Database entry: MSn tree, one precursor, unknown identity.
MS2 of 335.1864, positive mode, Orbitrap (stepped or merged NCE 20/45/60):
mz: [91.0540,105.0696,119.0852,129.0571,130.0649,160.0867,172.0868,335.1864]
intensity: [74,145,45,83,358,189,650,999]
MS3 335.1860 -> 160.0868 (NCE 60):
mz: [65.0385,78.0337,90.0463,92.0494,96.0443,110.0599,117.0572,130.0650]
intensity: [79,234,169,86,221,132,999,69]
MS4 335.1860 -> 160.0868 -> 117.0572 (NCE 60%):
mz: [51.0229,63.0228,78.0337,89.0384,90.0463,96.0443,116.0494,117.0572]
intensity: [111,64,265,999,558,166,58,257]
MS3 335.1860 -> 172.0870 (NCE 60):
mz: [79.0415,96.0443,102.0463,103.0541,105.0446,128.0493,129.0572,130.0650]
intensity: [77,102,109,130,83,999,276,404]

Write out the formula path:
C20H23N4O+ -(C11H13NO)-> C9H10N3+ -(CH3N2)-> C8H7N+
C20H23N4O+ -(C10H13NO)-> C10H10N3+
adduct	[M+H]+
formula	C20H22N4O
smiles	c1ccccc1C(CC)C(=O)NCc1cc(-c2ccccn2)nn1C
